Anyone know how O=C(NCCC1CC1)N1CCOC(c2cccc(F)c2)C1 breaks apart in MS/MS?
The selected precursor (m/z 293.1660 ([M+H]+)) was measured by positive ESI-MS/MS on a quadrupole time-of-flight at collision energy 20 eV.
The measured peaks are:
peak_mz  Intensity  Annotation
164.0875  4  C10H11FN+
182.0982  100  C10H13FNO+
208.0774  46  C11H11FNO2+
237.1042  5  C12H14FN2O2+
293.1665  60  C16H22FN2O2+
CCS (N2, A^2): 170.9
